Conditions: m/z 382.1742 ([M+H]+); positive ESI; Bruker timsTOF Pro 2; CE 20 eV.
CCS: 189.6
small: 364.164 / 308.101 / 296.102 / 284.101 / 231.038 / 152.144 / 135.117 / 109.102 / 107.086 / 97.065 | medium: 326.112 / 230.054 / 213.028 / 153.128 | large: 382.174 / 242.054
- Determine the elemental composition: C19H22F3N3O2
- Can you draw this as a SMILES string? CC(C)C1N(C(=O)c2cccn3cc(C(F)(F)F)nc23)CC12CCOCC2
